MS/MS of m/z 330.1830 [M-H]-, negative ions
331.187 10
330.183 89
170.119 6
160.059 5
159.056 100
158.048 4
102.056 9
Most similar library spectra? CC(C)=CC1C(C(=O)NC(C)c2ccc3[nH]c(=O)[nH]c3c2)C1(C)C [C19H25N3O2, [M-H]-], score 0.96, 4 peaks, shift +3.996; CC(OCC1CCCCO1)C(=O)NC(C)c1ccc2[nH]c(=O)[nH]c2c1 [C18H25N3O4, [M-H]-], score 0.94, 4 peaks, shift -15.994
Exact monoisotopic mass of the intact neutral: 331.1896
Give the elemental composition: C18H25N3O3
Neutral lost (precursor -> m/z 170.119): C9H8N2O
2D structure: CCC(OC1CCCC1)C(=O)NC(C)c1ccc2[nH]c(=O)[nH]c2c1
Instrument: Bruker timsTOF Pro 2
Energy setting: stepped 20/40/60 eV
Collision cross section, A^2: 188.5
